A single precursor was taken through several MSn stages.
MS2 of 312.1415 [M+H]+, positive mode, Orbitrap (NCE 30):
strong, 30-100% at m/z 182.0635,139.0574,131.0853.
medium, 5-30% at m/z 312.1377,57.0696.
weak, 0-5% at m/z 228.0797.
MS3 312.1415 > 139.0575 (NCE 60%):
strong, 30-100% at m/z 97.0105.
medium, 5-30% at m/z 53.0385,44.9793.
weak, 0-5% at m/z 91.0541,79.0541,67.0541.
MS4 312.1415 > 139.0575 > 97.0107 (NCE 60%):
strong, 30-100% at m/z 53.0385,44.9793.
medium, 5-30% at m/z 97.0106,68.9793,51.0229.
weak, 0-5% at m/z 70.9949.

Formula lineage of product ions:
C19H22NOS+ -(C11H11NO)-> C8H11S+ -(C3H6)-> C5H5S+
FORMULA: C19H21NOS
SMILES: O=C(NC1CCCc2ccccc21)c1csc2c1CCCC2
NAME: N-(1,2,3,4-tetrahydronaphthalen-1-yl)-4,5,6,7-tetrahydro-1-benzothiophene-3-carboxamide
